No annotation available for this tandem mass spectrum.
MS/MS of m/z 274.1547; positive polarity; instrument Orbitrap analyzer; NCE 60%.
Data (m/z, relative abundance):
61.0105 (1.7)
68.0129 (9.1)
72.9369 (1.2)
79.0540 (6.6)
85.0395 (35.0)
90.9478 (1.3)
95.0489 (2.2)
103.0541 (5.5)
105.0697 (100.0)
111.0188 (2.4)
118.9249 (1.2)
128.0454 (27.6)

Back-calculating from [M+H]+, 274.1547 - 1.0073 yields a neutral mass of 273.1474 Da.
Within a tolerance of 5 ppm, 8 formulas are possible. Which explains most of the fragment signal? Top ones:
C15H19N3O2 -1.1 ppm, 97%
C10H20ClN7 +2.0 ppm, 55%
C7H21ClFN7O -2.2 ppm, 52%
C8H19N9S -3.6 ppm, 59%
C8H16FN9O +4.5 ppm, 82%
m/z 128.0454 unexplained by C8H16FN9O; explained by C15H19N3O2 as C4H6N3O2+.
We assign C15H19N3O2, which fits the MS/MS peaks best (-1.1 ppm; RDBE = 8).
Assigned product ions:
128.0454 C4H6N3O2+, loss of C11H14
105.0697 C8H9+, loss of C7H11N3O2
103.0541 C8H7+, loss of C7H13N3O2
85.0395 C3H5N2O+, loss of C12H15NO
79.0540 C6H7+, loss of C9H13N3O2
Fragment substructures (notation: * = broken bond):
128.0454 *Nc1cc(=O)n(*)c(=O)[nH]1
105.0697 *C(C)c1ccccc1
103.0541 *C(C)c1ccccc1
79.0540 *c1ccccc1
Verdict: Mavacamten, formula C15H19N3O2, SMILES c1cccc(C(C)Nc2cc(=O)n(C(C)C)c(=O)[nH]2)c1.
